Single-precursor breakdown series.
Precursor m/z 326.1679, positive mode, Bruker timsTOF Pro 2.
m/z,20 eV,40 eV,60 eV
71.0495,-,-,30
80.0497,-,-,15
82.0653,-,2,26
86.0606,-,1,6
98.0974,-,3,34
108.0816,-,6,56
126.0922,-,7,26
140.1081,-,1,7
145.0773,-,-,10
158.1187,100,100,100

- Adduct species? [M+H]+
- Formula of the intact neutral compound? C16H21F2N3O2
- Compound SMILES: COCC1CC(O)CN1C(C)c1nc2ccccc2n1C(F)F
